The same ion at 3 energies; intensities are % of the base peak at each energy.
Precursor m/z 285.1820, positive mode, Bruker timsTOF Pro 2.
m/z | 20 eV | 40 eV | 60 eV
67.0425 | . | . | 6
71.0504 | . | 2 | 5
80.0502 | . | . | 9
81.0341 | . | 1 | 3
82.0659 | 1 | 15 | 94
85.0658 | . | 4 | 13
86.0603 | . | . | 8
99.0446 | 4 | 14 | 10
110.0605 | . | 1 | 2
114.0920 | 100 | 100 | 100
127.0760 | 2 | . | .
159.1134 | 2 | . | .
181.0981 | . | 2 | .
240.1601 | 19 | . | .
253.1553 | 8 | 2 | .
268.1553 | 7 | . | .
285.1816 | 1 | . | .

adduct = [M+H]+
fragments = 240.1601 C13H22NO3+, 114.0920 C6H12NO+, 99.0446 C5H7O2+, 85.0658 C5H9O+, 82.0659 C5H8N+
formula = C14H24N2O4
smiles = CCOC1CC(C(=O)N2CCCC2(COC)C(N)=O)C1
